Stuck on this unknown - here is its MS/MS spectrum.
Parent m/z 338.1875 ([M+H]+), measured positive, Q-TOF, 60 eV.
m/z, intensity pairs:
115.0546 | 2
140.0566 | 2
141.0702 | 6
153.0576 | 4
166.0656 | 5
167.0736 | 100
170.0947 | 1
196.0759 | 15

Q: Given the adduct [M+H]+, what is the neutral mass? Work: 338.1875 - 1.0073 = 337.1802 Da.
28 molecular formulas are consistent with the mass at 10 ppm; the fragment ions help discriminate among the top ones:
C11H25FN7O2P +3.2 ppm, 92%
C20H23N3O2 +3.5 ppm, 98%
C12H27N5O4S +5.5 ppm, 86%
C25H23N -8.4 ppm, 86%
Final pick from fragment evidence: C20H23N3O2, at +3.5 ppm, RDBE 11.
Going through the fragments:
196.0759 C13H10NO+, loss of C7H14N2O
167.0736 C12H9N+, loss of C8H15N2O2
166.0656 C12H8N+, loss of C8H16N2O2
153.0576 C11H7N+, loss of C9H17N2O2
Suggested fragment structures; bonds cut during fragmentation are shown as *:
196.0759 *C(=O)c1cccc(-c2ccccn2)c1C
167.0736 *c1cccc(-c2ccccn2)c1C
166.0656 *c1cccc(-c2ccccn2)c1C
153.0576 *c1cccc(-c2ccccn2)c1*
Conclusion: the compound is Cc1c(C(=O)NC2CCCC(C(N)=O)C2)cccc1-c1ccccn1, formula C20H23N3O2.
